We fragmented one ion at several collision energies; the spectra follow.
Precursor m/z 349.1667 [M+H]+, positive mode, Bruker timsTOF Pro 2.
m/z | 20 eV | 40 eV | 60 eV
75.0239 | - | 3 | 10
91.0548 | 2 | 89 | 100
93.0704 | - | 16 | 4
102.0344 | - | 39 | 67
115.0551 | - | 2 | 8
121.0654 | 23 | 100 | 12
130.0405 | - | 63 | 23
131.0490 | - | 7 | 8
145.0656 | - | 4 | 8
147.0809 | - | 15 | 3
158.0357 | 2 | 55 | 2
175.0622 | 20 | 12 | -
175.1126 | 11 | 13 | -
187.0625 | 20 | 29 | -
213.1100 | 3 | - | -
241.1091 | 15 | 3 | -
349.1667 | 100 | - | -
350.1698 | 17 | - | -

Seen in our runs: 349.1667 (C20H21N4O2+) tops the low-energy scan, 91.0548 (C7H7+) tops the high-energy scan.
Assign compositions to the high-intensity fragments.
241.1091 C13H13N4O+, 187.0625 C9H7N4O+, 175.1126 C12H15O+, 175.0622 C8H7N4O+, 158.0357 C8H4N3O+, 147.0809 C10H11O+, 130.0405 C7H4N3+, 121.0654 C8H9O+
Molecular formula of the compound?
C20H20N4O2
Proposed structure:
COc1ccccc1C1CCCCN1C(=O)c1nnc2ccccc2n1
